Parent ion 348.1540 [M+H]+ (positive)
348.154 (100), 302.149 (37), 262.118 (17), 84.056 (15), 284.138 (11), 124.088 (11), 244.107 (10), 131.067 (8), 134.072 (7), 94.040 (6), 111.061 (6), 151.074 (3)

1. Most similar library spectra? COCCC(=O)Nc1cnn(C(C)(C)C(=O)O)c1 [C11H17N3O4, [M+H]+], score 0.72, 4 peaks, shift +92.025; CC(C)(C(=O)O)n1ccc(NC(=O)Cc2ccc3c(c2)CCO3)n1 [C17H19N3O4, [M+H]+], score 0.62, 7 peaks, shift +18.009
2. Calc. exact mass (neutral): 347.1457
3. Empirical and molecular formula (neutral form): C15H20F3N3O3
4. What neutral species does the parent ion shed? CH2O2 (formic acid (or H2O + CO)) to 302.149
5. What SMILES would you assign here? CC(C)(C(=O)O)n1ccc(NC(=O)C2CCCC(C(F)(F)F)C2)n1
6. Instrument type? Bruker timsTOF Pro 2
7. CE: 20/40/60 eV combined
8. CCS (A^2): 183.1
